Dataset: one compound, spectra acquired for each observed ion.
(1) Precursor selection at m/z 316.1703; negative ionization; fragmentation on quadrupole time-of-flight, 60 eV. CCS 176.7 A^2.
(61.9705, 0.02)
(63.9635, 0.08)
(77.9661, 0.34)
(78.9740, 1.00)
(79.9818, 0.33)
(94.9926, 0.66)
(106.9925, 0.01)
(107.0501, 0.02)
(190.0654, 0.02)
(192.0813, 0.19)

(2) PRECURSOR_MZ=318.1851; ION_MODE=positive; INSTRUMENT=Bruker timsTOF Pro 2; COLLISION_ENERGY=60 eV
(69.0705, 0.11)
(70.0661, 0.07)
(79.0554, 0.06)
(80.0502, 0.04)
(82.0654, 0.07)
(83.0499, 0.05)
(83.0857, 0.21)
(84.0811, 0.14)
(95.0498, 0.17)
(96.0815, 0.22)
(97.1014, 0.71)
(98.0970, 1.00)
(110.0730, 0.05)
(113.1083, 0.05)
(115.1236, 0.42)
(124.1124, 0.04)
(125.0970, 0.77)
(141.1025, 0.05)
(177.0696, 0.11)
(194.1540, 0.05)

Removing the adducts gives 317.1776 from 316.1703 as [M-H]-, 317.1778 from 318.1851 as [M+H]+.
FORMULA: C14H27N3O3S
FRAGMENTS: from the [M-H]- precursor, 192.0813 C6H14N3O2S-; 94.9926 H3N2O2S-; 79.9818 H2NO2S-; 78.9740 HNO2S-; 77.9661 NO2S-
SMILES: CC1(C)C(C(=O)N2CCCC(CNS(N)(=O)=O)C2)C1(C)C
NAME: N-{[1-(2,2,3,3-tetramethylcyclopropanecarbonyl)piperidin-3-yl]methyl}aminosulfonamide
